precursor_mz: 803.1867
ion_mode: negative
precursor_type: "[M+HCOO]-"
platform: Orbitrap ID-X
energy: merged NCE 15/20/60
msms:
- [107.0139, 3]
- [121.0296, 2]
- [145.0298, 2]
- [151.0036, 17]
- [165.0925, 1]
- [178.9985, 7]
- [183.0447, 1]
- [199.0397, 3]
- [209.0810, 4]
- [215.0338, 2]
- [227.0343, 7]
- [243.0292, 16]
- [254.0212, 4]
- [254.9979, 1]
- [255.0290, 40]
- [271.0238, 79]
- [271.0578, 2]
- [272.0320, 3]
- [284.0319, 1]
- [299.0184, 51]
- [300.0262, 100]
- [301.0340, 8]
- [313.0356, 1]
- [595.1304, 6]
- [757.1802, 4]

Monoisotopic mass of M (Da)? 758.1906. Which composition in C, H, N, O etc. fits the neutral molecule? C32H38O21. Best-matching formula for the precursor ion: C33H39O23-. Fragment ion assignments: 757.1802 C32H37O21-; 595.1304 C26H27O16-; 301.0340 C15H9O7-; 300.0262 C15H8O7-; 299.0184 C15H7O7-; 271.0238 C14H7O6-; 255.0290 C14H7O5-; 151.0036 C7H3O4-. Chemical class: Flavonoids / Flavonoid glycosides. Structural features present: phenol, alcohol, glycoside, benzene ring. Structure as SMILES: O=c1c(OC2OC(CO)C(O)C(OC3OC(CO)C(O)C(O)C3OC3OCC(O)C(O)C3O)C2O)c(-c2ccc(O)c(O)c2)oc2cc(O)cc(O)c12.
